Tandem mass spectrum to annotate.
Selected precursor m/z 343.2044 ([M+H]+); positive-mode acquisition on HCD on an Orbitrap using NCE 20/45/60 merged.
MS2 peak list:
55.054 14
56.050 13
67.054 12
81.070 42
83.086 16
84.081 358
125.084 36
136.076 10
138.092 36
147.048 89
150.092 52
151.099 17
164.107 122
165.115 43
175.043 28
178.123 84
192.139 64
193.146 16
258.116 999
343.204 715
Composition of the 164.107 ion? C10H14NO+. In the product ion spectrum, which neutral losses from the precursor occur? C5H11N (piperidine) to 258.116. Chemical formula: C17H30N2O3S. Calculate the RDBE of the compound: 4. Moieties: amide; tertiary amine; piperidine; pyrrolidine. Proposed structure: O=C(CC1CCCS(=O)(=O)C1)N1CCCC1CN1CCCCC1.
